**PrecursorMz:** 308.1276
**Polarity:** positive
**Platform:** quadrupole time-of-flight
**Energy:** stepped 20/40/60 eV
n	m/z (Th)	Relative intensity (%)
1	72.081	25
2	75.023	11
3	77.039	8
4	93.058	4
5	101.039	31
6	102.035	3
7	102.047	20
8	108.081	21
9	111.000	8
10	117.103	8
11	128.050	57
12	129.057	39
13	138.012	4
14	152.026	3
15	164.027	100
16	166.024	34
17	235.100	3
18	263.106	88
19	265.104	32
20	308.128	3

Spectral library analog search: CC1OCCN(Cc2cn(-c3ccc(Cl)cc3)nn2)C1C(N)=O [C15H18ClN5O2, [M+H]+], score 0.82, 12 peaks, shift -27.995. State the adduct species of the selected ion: [M+H]+. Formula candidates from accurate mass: C14H18ClN5O (+1.1 ppm), C14H17F4NO2 (+2.5 ppm), C12H22FN3OS2 (+4.9 ppm), C13H23Cl2N3O (-4.9 ppm), C7H14F5N7O (+7.6 ppm); 41 CHNOPSFCl formulas within 10 ppm. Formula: C14H18ClN5O. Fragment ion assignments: 263.106 C13H16ClN4+, 117.103 C5H13N2O+, 111.000 C6H4Cl+, 93.058 C6H7N+, 77.039 C6H5+, 75.023 C6H3+, 72.081 C4H10N+. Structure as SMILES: CCC(C)(NCc1cn(-c2ccc(Cl)cc2)nn1)C(N)=O.
